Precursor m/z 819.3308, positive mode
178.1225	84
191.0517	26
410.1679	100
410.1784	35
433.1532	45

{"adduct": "[2M+H]+", "formula": "C20H22F3N3O3", "fragments": "178.1225 C11H16NO+", "groups": "urea; benzene ring; pyridine; morpholine; trifluoromethyl", "smiles": "C1CN(C(=O)NCc2cccnc2OCC(F)(F)F)CC(C)(c2ccccc2)O1", "instrument": "Bruker timsTOF Pro 2", "collision_energy": "40 eV", "ccs": "258.1"}
